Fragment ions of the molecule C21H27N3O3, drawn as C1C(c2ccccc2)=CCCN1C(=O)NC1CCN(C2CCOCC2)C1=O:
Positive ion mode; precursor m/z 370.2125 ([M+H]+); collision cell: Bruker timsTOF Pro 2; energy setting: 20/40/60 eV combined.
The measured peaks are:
{"peak_list": [[91.0549, 7, "C7H7+"], [99.0559, 17, "C4H7N2O+"], [115.0549, 10, "C9H7+"], [127.0522, 26], [128.0623, 39, "C10H8+"], [143.0860, 19, "C11H11+"], [153.0660, 7, "C7H9N2O2+"], [160.1129, 88, "C11H14N+"], [168.0803, 7, "C12H10N+"], [186.0923, 56, "C12H12NO+"], [211.1085, 100, "C10H15N2O3+"], [370.2134, 86, "C21H28N3O3+"]]}
